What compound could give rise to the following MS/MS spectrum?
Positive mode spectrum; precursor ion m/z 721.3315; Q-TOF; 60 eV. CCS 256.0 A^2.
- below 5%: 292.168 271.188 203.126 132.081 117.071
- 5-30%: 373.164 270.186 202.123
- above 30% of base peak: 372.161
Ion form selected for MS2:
[2M+Na]+
Neutral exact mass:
349.1712
What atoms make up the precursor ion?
C38H54N2NaO6S2+
Main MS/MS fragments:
372.161 C19H27NNaO3S+
m/z 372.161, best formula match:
C19H27NNaO3S+
Which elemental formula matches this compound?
C19H27NO3S
Number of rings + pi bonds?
7
Functional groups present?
amide, sulfone, benzene ring
Annotated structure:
CCCC1c2ccccc2CCN1C(=O)CC1(CS(C)(=O)=O)CC1
